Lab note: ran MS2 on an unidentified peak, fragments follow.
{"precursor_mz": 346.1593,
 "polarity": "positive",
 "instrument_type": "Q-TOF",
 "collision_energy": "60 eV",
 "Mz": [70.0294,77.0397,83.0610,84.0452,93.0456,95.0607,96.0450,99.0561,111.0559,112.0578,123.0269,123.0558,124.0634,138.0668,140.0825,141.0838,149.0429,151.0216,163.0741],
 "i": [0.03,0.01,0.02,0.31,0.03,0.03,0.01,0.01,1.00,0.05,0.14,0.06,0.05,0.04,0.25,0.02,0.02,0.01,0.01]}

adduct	[M+H]+
formula	C18H23N3O2S
groups	amide; thioether; benzene ring; pyrimidine
smiles	c1c(C)nc(CNC(=O)CSc2ccc(C(C)(C)C)cc2)[nH]c1=O
name	2-[(4-tert-butylphenyl)sulfanyl]-N-[(4-methyl-6-oxo-1,6-dihydropyrimidin-2-yl)methyl]acetamide
